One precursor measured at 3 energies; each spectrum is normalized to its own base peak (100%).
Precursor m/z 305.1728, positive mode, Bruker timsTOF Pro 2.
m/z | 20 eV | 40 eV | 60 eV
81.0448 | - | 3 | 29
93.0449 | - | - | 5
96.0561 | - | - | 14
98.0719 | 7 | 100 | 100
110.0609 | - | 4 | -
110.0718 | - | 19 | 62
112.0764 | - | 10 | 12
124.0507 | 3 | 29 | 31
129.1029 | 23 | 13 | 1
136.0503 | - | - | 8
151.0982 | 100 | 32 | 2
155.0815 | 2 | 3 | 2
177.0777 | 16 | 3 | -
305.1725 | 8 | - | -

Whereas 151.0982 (C7H11N4+) is the most intense fragment under gentle conditions, 98.0719 (C4H8N3+) prevails under harsh ones.
adduct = [M+H]+
fragments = 177.0777 C8H9N4O+, 151.0982 C7H11N4+, 129.1029 C6H13N2O+, 124.0507 C5H6N3O+, 112.0764 C6H10NO+, 110.0718 C5H8N3+, 98.0719 C4H8N3+, 96.0561 C4H6N3+
formula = C14H20N6O2
smiles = Cc1cc(NC(=O)NCC2CC(=O)N(C)C2)nn1CCC#N
